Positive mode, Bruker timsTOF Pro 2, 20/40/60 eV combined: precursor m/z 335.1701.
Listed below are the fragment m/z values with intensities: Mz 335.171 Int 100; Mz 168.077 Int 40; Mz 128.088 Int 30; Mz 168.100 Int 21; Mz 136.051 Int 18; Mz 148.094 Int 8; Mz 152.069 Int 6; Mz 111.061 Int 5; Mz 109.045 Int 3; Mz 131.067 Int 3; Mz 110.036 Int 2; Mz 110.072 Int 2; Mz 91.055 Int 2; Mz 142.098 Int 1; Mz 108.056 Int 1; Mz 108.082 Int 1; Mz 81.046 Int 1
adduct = [M+H]+
formula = C14H21F3N4O2
smiles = COCCn1ccc(NC(=O)N2CCC(C(F)(F)F)C2(C)C)n1
